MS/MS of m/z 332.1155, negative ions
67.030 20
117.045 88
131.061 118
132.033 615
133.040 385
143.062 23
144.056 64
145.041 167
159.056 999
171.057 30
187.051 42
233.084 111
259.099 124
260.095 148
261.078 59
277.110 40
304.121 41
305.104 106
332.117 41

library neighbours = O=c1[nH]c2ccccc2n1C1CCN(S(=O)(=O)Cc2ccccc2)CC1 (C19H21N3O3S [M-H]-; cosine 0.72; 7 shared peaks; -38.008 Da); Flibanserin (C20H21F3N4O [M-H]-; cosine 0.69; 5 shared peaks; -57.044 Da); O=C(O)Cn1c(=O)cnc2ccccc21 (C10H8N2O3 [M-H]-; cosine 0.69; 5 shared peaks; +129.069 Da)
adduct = [M-H]-
formula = C18H15N5O2
fragments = 159.056 C9H7N2O-, 145.041 C8H5N2O-, 133.040 C7H5N2O-
smiles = CC1C(=O)Nc2ccccc2N1C(=O)c1cc(-n2cccn2)ccn1
name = 3-methyl-4-[4-(1H-pyrazol-1-yl)pyridine-2-carbonyl]-1,2,3,4-tetrahydroquinoxalin-2-one
instrument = Bruker timsTOF Pro 2
collision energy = 40 eV
ccs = 177.4
